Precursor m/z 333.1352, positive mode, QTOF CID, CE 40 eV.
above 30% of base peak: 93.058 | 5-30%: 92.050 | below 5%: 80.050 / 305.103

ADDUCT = [M+H]+
NEUTRAL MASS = 332.1273
FORMULA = C19H16N4O2
NEUTRAL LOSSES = C2H4 (ethylene) to 305.103
SMILES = N#CC1(c2nc(-c3cccc(OCc4cccnc4)c3)no2)CCC1
